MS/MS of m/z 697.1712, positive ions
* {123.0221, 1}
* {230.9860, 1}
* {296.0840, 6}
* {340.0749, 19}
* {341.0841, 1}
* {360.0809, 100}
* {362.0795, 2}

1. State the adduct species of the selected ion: [2M+Na]+
2. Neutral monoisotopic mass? 337.0908
3. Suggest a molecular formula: C12H17F2N3O4S
4. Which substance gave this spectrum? 4,4-difluoro-1-{[1-(propan-2-yl)-1H-imidazol-4-yl]sulfonyl}piperidine-3-carboxylic acid
5. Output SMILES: CC(C)n1cnc(S(=O)(=O)N2CCC(F)(F)C(C(=O)O)C2)c1
6. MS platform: Bruker timsTOF Pro 2
7. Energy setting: 60 eV
8. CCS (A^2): 248.2
